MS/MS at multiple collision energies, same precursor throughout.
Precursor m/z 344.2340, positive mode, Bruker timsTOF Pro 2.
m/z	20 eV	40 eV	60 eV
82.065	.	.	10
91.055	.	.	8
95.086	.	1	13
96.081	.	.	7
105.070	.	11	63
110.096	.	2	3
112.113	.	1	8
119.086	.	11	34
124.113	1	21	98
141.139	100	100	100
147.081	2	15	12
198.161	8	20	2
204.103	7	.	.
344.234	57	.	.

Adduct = [M+H]+
Formula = C20H29N3O2
Smiles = Cc1ccc(CCC(=O)NCC(=O)N2CCC3(CCNC3)CC2)cc1
